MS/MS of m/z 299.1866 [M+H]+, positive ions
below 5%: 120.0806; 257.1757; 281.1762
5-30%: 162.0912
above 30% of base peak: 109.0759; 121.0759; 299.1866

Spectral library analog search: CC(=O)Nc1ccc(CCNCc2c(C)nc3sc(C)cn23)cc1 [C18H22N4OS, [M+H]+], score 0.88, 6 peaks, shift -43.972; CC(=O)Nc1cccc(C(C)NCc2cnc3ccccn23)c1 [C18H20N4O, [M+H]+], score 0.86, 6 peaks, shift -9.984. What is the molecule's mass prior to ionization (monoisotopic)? 298.1794. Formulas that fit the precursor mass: C17H22N4O (-0.1 ppm), C13H27FO6 (+0.5 ppm), C9H26N6O3S (+2.1 ppm), C14H23FN4O2 (-4.0 ppm), C16H26O5 (+4.4 ppm); 8 CHNOPSFCl formulas within 5 ppm. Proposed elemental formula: C17H22N4O. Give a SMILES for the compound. CC(=O)Nc1cccc(C(C)NCc2cnc3n2CCC3)c1. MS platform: Orbitrap ID-X. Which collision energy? 30% (normalized).
